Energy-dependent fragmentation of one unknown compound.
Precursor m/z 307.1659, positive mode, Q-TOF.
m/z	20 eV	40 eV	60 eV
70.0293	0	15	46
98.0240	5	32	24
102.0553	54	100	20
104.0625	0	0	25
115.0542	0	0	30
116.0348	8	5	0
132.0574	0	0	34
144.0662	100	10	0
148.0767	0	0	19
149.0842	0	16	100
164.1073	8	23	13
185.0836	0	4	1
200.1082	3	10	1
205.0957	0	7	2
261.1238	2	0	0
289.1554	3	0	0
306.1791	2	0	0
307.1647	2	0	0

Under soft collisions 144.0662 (C6H10NO3+) leads; under hard collisions 149.0842 (C9H11NO+) leads.
ADDUCT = [M+H]+
FRAGMENTS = 200.1082 C13H14NO+; 164.1073 C10H14NO+; 149.0842 C9H11NO+; 148.0767 C9H10NO+; 144.0662 C6H10NO3+; 132.0574 C9H8O+; 115.0542 C9H7+; 104.0625 C8H8+
FORMULA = C16H22N2O4
SMILES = CCOC(=O)NCCC(=O)Nc1c(OC)ccc2c1CCC2
NAME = ethyl N-{2-[(5-methoxy-2,3-dihydro-1H-inden-4-yl)carbamoyl]ethyl}carbamate
